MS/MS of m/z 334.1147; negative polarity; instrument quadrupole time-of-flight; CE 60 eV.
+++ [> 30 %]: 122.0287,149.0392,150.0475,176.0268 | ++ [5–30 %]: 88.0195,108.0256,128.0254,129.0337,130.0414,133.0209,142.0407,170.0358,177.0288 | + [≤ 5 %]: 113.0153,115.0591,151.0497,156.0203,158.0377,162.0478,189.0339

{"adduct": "[M-H]-", "formula": "C15H18FN5OS", "smiles": "O=C(CSCC1CCCC1)Nc1cc(-n2cnnn2)ccc1F"}
